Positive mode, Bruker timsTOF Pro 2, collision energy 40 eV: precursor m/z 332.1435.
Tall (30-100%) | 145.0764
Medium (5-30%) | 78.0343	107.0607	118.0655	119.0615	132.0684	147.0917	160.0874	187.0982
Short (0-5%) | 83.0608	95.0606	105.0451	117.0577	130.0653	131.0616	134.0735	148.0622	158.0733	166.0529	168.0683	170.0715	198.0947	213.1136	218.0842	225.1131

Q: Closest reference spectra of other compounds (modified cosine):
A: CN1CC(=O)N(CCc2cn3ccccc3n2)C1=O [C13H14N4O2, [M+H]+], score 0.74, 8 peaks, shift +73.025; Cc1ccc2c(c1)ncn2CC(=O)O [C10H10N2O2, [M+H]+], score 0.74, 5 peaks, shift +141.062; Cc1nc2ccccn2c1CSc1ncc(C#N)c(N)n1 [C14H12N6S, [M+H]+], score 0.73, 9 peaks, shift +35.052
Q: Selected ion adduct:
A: [M+H]+
Q: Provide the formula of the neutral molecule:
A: C15H15F2N7
Q: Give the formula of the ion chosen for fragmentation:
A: C15H16F2N7+
Q: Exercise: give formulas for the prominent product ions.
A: 160.0874 C9H10N3+; 147.0917 C9H11N2+; 145.0764 C9H9N2+; 130.0653 C9H8N+; 119.0615 C7H7N2+; 118.0655 C8H8N+; 107.0607 C6H7N2+; 78.0343 C5H4N+
Q: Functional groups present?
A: pyridine, pyrrolidine
Q: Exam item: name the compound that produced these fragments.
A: N-[3-(difluoromethyl)-[1,2,4]triazolo[4,3-b]pyridazin-6-yl]-1-(pyridin-2-yl)pyrrolidin-3-amine
Q: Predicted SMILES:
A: FC(F)c1nnc2ccc(NC3CCN(c4ccccn4)C3)nn12
